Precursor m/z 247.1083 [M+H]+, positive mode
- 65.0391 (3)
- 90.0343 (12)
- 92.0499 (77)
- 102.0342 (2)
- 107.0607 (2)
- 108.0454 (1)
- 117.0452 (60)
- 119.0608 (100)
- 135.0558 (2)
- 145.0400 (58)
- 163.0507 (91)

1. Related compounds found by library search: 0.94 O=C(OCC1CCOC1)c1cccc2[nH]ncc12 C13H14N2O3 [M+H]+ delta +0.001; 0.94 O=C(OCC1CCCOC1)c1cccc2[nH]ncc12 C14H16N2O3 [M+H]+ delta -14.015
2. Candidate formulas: C13H14N2O3 (+2.4 ppm), C9H18F3O2P (+5.6 ppm), C8H15ClN6O (+5.8 ppm), C7H16F2N2O5 (-6.9 ppm), C11H11FN6 (-7.7 ppm); 16 CHNOPSFCl formulas within 10 ppm
3. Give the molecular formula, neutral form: C13H14N2O3
4. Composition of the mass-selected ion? C13H15N2O3+
5. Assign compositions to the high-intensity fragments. 163.0507 C8H7N2O2+; 119.0608 C7H7N2+; 117.0452 C7H5N2+
6. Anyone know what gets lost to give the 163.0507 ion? C5H8O
7. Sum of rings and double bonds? 8
8. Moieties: ester, benzene ring, pyrazole
9. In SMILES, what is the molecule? C1CCC(COC(=O)c2cccc3[nH]ncc23)O1
10. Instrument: Bruker timsTOF Pro 2
11. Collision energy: 40 eV
12. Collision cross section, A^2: 159.9
